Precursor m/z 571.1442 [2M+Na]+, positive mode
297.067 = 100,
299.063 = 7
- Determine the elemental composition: C14H14N2O2S
- Which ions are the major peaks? 297.067 C14H14N2NaO2S+
- Which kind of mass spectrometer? Bruker timsTOF Pro 2
- Energy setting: stepped 20/40/60 eV
- CCS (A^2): 232.2
